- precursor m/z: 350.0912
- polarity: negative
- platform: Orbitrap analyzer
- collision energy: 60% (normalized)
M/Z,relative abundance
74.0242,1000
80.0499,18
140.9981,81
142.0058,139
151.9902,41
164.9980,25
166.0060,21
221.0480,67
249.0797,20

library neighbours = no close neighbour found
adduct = [M-H]-
neutral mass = 351.0986
formula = C16H18ClN3O4
fragments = 221.0480 C11H10ClN2O-; 151.9902 C7H3ClNO-; 74.0242 C2H4NO2-
groups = carboxylic acid, amide, tertiary amine, benzene ring, piperidine, aryl chloride
smiles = O=C(O)CNC(=O)CN1CCC(c2nc3cc(Cl)ccc3o2)CC1
